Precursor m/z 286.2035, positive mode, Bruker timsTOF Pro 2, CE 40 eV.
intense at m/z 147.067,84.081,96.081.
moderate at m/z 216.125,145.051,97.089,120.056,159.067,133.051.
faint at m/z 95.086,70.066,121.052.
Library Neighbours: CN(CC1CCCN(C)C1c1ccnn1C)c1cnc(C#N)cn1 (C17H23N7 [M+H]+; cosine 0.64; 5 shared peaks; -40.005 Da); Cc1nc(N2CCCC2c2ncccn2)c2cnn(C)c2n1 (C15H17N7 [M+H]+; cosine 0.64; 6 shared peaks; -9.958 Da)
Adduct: [M+H]+
Candidate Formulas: C13H24FN5O (-0.9 ppm), C16H23N5 (+3.1 ppm), C13H27N5S (-8.7 ppm); 6 CHNOPSFCl formulas within 10 ppm
Formula: C16H23N5
Precursor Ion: C16H24N5+
Fragments: 216.125 C11H14N5+, 147.067 C7H7N4+, 145.051 C7H5N4+, 96.081 C6H10N+, 84.081 C5H10N+
Rdbe: 8
Smiles: CC(C)C1CC(N2CCCC2)CN1c1cnc(C#N)cn1
Name: 5-[5'-(propan-2-yl)-[1,3'-bipyrrolidin]-1'-yl]pyrazine-2-carbonitrile
